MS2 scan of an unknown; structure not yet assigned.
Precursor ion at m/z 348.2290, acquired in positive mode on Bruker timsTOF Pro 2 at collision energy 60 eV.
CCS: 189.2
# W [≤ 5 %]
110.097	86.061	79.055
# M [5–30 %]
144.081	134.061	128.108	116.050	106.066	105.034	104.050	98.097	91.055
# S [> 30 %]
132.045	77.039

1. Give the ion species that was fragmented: [M+H]+
2. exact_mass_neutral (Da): 347.2209
3. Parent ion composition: C19H30N3O3+
4. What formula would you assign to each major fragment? 132.045 C8H6NO+, 105.034 C7H5O+, 77.039 C6H5+
5. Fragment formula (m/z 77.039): C6H5+
6. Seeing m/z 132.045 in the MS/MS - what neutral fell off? C11H24N2O2
7. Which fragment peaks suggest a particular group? 105.034 = benzoyl; 77.039 = phenyl
8. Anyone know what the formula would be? C19H29N3O3
9. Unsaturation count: 7
10. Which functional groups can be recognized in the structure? amide, aniline nitrogen, benzene ring, morpholine
11. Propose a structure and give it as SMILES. CCN(CC)C(=O)c1ccccc1NCC(=O)N1CC(C)OC(C)C1
